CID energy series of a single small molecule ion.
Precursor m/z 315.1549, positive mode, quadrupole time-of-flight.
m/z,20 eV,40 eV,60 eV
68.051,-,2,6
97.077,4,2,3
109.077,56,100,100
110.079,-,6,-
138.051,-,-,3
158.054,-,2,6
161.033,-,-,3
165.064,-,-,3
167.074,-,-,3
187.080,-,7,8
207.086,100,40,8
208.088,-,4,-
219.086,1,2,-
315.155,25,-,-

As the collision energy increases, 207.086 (C7H10F3N4+) gives way to 109.077 (C6H9N2+) as the dominant ion.
1. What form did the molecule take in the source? [M+H]+
2. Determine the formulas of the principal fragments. 207.086 C7H10F3N4+; 109.077 C6H9N2+
3. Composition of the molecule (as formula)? C13H17F3N6
4. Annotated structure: Cc1nc(CNc2nc(N(C)C)cc(C(F)(F)F)n2)[nH]c1C
